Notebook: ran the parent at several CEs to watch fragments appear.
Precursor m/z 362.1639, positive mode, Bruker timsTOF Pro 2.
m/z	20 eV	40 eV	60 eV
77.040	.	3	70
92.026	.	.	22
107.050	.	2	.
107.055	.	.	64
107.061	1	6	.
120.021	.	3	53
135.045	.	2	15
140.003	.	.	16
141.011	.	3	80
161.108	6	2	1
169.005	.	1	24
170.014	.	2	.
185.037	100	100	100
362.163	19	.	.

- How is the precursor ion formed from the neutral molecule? [M+H]+
- Dominant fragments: 185.037 C9H10ClO2+; 169.005 C8H6ClO2+; 141.011 C7H6ClO+; 135.045 C8H7O2+; 77.040 C6H5+
- Predicted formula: C19H24ClN3O2
- Resolved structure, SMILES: COc1cc(CNC2CCN(c3ccccn3)CC2)cc(Cl)c1OC
